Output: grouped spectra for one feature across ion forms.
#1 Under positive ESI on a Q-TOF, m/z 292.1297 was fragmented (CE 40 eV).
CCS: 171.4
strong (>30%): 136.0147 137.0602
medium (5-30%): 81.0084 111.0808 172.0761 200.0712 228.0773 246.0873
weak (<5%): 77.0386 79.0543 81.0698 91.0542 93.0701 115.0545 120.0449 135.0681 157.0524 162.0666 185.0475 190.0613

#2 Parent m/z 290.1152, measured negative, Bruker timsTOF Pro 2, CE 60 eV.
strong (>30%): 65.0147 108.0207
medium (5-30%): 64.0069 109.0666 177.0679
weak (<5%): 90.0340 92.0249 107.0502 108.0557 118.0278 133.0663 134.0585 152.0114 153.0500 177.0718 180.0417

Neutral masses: 291.1224 from 292.1297 as [M+H]+, 291.1225 from 290.1152 as [M-H]-.
{"formula": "C14H17N3O4", "fragments": "from the [M+H]+ precursor, 246.0873 C12H12N3O3+, 228.0773 C12H10N3O2+, 137.0602 C8H9O2+, 136.0147 C5H2N3O2+, 111.0808 C7H11O+", "smiles": "O=C(Nc1cc(C(=O)OCC)n[nH]1)c1oc(CC)cc1C", "name": "ethyl 5-(5-ethyl-3-methylfuran-2-amido)-1H-pyrazole-3-carboxylate"}
